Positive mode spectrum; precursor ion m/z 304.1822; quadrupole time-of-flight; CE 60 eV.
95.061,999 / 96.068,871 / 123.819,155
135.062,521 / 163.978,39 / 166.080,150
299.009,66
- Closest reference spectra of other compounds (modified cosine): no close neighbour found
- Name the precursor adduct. [M+H]+
- what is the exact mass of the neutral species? 303.1747
- From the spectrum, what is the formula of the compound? C17H22FN3O
- Predicted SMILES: C1COCCC1(CNCc1cncn1C)c1ccc(F)cc1
- Known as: {[4-(4-fluorophenyl)oxan-4-yl]methyl}[(1-methyl-1H-imidazol-5-yl)methyl]amine
